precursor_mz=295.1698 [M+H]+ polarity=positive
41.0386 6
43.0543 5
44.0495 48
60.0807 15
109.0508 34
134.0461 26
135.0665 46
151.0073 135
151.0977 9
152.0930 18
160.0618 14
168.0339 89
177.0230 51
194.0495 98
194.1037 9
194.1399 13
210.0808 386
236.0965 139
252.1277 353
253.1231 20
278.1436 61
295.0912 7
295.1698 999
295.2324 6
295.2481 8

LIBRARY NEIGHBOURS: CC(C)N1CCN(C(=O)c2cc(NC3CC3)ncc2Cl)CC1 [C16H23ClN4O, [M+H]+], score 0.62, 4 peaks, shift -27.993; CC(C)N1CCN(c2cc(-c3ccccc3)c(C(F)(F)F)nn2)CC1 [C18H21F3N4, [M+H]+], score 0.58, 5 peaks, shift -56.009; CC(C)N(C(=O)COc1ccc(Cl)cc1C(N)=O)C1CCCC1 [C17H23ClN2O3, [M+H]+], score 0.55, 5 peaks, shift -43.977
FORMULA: C13H22N6S
PRECURSOR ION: C13H23N6S+
NEUTRAL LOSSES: H3N (ammonia) to 278.1436
GROUPS: primary amine; thioether; pyrazole; pyrimidine
SMILES: CCCNc1nc(SCCC)nc2c1cnn2CCN
INSTRUMENT: Orbitrap ID-X
COLLISION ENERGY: stepped or merged NCE 20/45/60
